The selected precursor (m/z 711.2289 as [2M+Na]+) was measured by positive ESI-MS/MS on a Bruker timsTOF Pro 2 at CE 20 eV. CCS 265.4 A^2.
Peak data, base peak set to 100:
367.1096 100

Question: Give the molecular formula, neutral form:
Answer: C18H20N2O3S
Question: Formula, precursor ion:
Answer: C36H40N4NaO6S2+
